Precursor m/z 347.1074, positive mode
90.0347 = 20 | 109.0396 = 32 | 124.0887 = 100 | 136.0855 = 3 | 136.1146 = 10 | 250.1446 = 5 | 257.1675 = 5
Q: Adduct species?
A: [M+H]+
Q: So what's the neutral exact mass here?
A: 346.0999
Q: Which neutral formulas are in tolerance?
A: C13H25F2O2PS2 (-0.1 ppm), C14H19FN2O5S (+0.7 ppm), C11H23O10P (-8.0 ppm); 93 CHNOPSFCl formulas within 10 ppm
Q: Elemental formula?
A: C14H19FN2O5S
Q: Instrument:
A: Bruker timsTOF Pro 2
Q: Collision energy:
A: 60 eV
Q: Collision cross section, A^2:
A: 192.6
